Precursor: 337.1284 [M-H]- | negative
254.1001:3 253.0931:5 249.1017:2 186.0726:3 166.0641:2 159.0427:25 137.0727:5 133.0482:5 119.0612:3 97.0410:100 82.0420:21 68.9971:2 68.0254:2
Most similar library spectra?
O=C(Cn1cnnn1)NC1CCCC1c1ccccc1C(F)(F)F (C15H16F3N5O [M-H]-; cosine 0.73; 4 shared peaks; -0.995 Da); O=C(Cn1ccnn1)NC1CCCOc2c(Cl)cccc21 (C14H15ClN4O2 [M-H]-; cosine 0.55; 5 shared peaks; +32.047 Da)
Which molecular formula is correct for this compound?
C16H17F3N4O
Key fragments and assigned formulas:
186.0726 C12H9FN-; 159.0427 C8H6F3-
Predicted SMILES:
O=C(Cn1ccnn1)NC1CCCC1c1ccccc1C(F)(F)F
Instrument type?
Bruker timsTOF Pro 2
Collision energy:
40 eV
CCS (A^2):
174.4
